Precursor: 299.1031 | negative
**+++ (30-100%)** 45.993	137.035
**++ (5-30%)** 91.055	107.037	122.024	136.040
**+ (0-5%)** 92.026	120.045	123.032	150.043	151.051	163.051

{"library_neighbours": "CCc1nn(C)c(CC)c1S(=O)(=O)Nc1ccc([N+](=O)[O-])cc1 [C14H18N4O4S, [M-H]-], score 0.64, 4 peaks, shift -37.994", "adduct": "[M-H]-", "neutral_mass": "300.1110", "formula": "C16H16N2O4", "precursor_ion": "C16H15N2O4-", "rdbe": "10", "class": "Benzoic acids and derivatives", "groups": "carboxylic acid, aniline nitrogen, nitro, benzene ring", "smiles": "O=C(O)c1cc([N+](=O)[O-])ccc1NCCCc1ccccc1", "name": "NPPB", "instrument": "Orbitrap ID-X", "collision_energy": "NCE 60"}
